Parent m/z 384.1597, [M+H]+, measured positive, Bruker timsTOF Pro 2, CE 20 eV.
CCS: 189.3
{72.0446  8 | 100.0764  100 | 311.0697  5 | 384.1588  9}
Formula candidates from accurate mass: C17H25N3O5S (+2.4 ppm), C12H23F2N7O3S (-7.0 ppm), C12H21ClF3N9 (-9.5 ppm); 90 CHNOPSFCl formulas within 10 ppm
From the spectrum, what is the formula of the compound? C17H25N3O5S
Give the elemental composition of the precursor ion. C17H26N3O5S+
Main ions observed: 311.0697 C13H15N2O5S+, 100.0764 C5H10NO+, 72.0446 C3H6NO+
Write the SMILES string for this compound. CCN(CC)C(=O)N1CCN(S(=O)(=O)c2cccc(C(=O)OC)c2)CC1
